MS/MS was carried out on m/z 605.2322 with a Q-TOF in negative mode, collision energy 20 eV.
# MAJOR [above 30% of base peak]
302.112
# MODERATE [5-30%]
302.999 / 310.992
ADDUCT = [2M-H]-
FORMULA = C13H16F3N3O2
